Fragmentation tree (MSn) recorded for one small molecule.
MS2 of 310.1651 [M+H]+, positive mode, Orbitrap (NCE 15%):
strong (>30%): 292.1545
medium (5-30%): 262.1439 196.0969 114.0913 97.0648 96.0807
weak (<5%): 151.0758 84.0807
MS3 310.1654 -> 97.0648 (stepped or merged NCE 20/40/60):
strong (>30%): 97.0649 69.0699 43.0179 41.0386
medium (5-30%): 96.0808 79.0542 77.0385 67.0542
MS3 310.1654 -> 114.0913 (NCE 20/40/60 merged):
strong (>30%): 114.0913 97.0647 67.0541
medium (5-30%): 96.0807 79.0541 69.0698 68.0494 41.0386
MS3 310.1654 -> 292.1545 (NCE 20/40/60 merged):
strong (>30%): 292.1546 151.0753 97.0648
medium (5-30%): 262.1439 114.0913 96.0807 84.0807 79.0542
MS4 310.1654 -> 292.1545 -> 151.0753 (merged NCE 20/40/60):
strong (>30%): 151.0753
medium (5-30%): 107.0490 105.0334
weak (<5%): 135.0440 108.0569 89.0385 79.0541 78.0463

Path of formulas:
C16H24NO5+ -(C10H15NO4)-> C6H9O+
C16H24NO5+ -(C10H12O4)-> C6H12NO+
C16H24NO5+ -(H2O)-> C16H22NO4+ -(C7H11NO2)-> C9H11O2+
- Formula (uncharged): C16H23NO5
- Structure, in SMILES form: COc1ccc(CC(=O)NCC2(O)CCOCC2)cc1OC
